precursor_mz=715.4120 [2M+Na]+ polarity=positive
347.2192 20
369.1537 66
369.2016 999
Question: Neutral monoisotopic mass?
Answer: 346.2117
Question: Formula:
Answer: C17H26N6O2
Question: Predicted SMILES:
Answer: CC(C(=O)NCC1(CCO)CCCCC1)n1cnc2c(N)ncnc21
Question: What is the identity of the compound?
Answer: 2-(6-amino-9H-purin-9-yl)-N-{[1-(2-hydroxyethyl)cyclohexyl]methyl}propanamide
Question: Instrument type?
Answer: Bruker timsTOF Pro 2
Question: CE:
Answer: 60 eV
Question: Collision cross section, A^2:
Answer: 261.5
